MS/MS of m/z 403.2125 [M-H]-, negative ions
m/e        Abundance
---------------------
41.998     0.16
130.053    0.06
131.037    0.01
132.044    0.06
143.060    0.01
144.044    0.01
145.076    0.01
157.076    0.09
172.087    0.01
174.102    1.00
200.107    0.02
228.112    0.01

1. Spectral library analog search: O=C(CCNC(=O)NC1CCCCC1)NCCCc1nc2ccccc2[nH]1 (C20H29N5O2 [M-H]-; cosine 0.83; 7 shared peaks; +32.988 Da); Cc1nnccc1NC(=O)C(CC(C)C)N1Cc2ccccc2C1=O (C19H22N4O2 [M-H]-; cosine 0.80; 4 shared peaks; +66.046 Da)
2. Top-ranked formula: C24H28N4O2
3. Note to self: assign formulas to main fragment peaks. 174.102 C10H12N3-; 157.076 C10H9N2-; 132.044 C8H6NO-; 130.053 C8H6N2-; 41.998 CNO-
4. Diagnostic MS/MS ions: 41.998 = cyanate
5. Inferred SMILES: CC(C)CC(C(=O)NCCCc1nc2ccccc2[nH]1)N1Cc2ccccc2C1=O
6. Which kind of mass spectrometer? Orbitrap ID-X
7. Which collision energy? NCE 60
